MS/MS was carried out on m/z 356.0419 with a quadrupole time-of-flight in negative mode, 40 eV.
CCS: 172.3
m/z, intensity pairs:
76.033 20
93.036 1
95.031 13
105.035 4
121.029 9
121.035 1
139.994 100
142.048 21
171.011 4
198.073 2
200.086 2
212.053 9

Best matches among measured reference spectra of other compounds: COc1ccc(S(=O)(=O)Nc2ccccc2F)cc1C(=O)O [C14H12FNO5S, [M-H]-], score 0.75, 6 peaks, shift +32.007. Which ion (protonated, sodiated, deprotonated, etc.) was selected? [M-H]-. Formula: C15H13F2NO5S. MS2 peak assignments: 142.048 C7H6F2N-; 139.994 C6H4O2S-; 121.029 C7H5O2-; 105.035 C7H5O-. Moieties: carboxylic acid; methoxy; aniline nitrogen; sulfonamide; benzene ring; aryl fluoride. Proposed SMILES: O=C(O)c1cc(S(=O)(=O)N(C)c2c(F)cccc2F)ccc1OC.
